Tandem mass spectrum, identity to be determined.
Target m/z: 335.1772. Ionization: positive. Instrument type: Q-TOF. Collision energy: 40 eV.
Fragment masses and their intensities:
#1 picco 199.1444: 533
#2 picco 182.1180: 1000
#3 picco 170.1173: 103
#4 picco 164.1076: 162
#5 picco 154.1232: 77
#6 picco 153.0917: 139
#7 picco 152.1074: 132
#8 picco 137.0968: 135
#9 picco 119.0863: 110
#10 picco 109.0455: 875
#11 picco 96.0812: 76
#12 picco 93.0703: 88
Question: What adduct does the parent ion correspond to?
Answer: [M+H]+
Question: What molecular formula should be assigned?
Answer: C18H23FN2O3
Question: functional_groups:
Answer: amide, benzene ring, piperidine, aryl fluoride
Question: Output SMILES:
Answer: NC(=O)C1CCOC1C1CCN(C(=O)Cc2ccc(F)cc2)CC1
Question: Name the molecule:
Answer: (2R,3S)-2-{1-[2-(4-fluorophenyl)acetyl]piperidin-4-yl}oxolane-3-carboxamide
